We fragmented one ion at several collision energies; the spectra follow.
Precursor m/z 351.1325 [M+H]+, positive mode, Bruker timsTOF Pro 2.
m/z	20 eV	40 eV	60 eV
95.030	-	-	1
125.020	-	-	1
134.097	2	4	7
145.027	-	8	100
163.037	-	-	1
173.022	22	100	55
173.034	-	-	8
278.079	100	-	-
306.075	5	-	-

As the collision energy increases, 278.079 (C15H11F3NO+) gives way to 145.027 (C7H4F3+) as the dominant ion.
Product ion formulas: 278.079 C15H11F3NO+, 173.022 C8H4F3O+, 145.027 C7H4F3+
So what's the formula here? C18H17F3N2O2
Suggested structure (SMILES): CN(C)C(=O)C(NC(=O)c1ccc(C(F)(F)F)cc1)c1ccccc1
